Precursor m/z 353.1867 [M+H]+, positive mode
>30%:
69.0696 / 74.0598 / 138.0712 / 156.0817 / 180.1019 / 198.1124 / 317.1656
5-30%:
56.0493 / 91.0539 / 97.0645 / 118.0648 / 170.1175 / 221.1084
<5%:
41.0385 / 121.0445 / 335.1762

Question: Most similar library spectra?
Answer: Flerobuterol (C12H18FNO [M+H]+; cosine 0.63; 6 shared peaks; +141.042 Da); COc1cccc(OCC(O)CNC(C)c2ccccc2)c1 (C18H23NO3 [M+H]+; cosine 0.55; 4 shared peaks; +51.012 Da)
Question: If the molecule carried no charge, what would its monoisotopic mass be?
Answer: 352.1798
Question: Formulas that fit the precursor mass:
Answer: C18H25FN2O4 (-1.2 ppm), C18H28ClF3O (+3.8 ppm), C13H28N4O5S (+3.9 ppm); 24 CHNOPSFCl formulas within 5 ppm
Question: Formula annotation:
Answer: C18H25FN2O4
Question: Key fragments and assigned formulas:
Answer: 317.1656 C18H22FN2O2+; 198.1124 C10H16NO3+; 180.1019 C10H14NO2+; 156.0817 C8H11FNO+; 138.0712 C8H9FN+; 118.0648 C8H8N+; 74.0598 C3H8NO+; 69.0696 C5H9+
Question: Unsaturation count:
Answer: 7
Question: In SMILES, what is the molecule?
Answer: CC(O)C(NC(=O)C1CCCC1)C(=O)NCC(O)c1ccccc1F
Question: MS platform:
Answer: Orbitrap ID-X
Question: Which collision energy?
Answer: NCE 15/20/60 merged
